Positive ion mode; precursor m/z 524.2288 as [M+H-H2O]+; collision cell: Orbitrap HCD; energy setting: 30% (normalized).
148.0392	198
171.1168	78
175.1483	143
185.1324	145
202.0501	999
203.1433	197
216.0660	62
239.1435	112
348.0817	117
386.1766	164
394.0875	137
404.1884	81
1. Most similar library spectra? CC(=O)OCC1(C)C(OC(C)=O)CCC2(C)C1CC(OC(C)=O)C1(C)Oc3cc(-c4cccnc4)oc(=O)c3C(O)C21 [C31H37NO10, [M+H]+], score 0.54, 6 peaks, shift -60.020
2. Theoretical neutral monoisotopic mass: 541.2312
3. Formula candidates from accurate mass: C29H35NO9 (+1.7 ppm), C23H36F5N5S2 (-2.1 ppm), C18H43Cl2FN7O2PS (+4.3 ppm); 176 CHNOPSFCl formulas within 5 ppm
4. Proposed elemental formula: C29H35NO9
5. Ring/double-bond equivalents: 13
6. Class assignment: Steroids and steroid derivatives / Steroid lactones
7. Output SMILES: C(C)(=O)OC1CCC2(C)C(CC(O)C3(C)Oc4cc(-c5cccnc5)oc(=O)c4C(O)C23)C1(C)COC(C)=O
8. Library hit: 7-deacetylpyripyropene A
